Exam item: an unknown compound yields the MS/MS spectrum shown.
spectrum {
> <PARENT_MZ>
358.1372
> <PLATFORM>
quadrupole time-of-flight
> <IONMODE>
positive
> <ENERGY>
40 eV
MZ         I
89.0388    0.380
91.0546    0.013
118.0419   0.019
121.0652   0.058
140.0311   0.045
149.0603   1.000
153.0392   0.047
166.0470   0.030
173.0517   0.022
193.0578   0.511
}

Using [M+H]+, the arithmetic 358.1372 - 1.0073 gives 357.1299 Da for M.
Accurate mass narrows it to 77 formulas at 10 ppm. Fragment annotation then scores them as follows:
C16H18F3N3O3 -0.3 ppm, 100%
C14H23N5O2S2 +1.7 ppm, 100%
C19H17F2N3O2 +2.9 ppm, 100%
C13H19N5O7 +4.1 ppm, 100%
Tie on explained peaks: C19H17F2N3O2 vs C13H19N5O7. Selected C19H17F2N3O2 at +2.9 ppm, RDBE 12.
Major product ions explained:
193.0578 C10H7F2N2+, loss of C9H11NO2
149.0603 C9H9O2+, loss of C10H9F2N3
121.0652 C8H9O+, loss of C11H9F2N3O
89.0388 C7H5+, loss of C12H13F2N3O2
All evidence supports C19H17F2N3O2 with the connectivity COCc1ccc(C(=O)NCc2ccn(-c3c(F)cccc3F)n2)cc1.
